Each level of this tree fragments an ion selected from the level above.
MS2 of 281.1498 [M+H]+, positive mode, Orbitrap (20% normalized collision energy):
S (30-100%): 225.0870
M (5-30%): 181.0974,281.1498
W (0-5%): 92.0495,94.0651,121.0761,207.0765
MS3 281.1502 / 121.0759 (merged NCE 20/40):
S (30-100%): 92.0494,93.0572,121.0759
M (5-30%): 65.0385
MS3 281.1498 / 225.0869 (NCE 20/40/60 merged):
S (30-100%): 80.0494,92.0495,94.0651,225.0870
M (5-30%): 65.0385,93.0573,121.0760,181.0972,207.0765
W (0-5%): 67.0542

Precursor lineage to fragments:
C14H21N2O4+, minus C7H12O4 gives C7H9N2+
C14H21N2O4+, minus C4H8 gives C10H13N2O4+
{"formula": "C14H20N2O4", "name": "3-{[(tert-butoxy)carbonyl][(pyridin-3-yl)methyl]amino}propanoic acid", "smiles": "CC(C)(C)OC(=O)N(CCC(=O)O)Cc1cccnc1"}
